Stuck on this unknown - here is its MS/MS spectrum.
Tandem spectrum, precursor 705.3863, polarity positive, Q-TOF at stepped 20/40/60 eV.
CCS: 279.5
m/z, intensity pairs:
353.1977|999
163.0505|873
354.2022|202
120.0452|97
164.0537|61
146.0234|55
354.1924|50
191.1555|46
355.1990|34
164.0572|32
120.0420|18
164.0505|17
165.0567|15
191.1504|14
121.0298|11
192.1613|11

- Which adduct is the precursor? [2M+H]+
- Monoisotopic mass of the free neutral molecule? 352.1899
- Parent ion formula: C40H49N8O4+
- Formula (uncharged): C20H24N4O2
- Inferred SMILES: Cc1cccc(N2CCN(C(=O)c3ccc(NC(N)=O)cc3)CC2C)c1
